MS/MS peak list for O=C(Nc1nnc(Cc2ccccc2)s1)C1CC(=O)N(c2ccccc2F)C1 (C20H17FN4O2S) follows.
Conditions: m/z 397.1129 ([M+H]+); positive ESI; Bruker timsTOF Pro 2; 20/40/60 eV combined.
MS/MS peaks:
30-100%: [124.056 [C7H7FN+]	192.059 [C9H10N3S+]	246.070	274.065 [C13H12N3O2S+]	397.114 [C20H18FN4O2S+]]
5-30%: [77.039 [C6H5+]	91.054 [C7H7+]	276.062 [C13H11FN3OS+]]
Ion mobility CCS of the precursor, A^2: 195.1
